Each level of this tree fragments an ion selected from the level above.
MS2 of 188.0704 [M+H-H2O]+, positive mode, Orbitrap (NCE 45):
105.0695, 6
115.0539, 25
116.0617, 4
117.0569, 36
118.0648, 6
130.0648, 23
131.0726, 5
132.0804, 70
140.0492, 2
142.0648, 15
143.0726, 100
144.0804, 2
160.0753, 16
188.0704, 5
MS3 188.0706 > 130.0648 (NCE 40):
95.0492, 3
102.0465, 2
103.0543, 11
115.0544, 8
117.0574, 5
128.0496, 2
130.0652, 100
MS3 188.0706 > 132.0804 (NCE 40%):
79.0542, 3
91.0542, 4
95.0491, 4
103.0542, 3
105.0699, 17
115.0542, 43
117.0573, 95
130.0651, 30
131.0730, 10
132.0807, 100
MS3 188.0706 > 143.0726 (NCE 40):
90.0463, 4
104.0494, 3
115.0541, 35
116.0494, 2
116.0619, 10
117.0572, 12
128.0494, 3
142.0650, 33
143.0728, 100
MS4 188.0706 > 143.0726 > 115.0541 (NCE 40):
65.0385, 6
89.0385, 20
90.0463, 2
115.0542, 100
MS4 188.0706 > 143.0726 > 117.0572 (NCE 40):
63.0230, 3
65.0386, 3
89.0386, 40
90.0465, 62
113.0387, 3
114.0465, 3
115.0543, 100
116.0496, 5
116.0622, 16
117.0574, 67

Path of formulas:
C11H10NO2+ -(C2H2O2)-> C9H8N+
C11H10NO2+ -(C2O2)-> C9H10N+
C11H10NO2+ -(CHO2)-> C10H9N+ -(CH2N)-> C9H7+
C11H10NO2+ -(CHO2)-> C10H9N+ -(C2H2)-> C8H7N+
formula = C11H11NO3
smiles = c1c(CO)c2ccccc2n1CC(=O)O
